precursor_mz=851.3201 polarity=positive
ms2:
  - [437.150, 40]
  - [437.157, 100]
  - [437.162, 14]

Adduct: [2M+Na]+. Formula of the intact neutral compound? C22H21F3N4O. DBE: 13. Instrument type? Bruker timsTOF Pro 2. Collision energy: 40 eV. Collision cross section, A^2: 268.6.
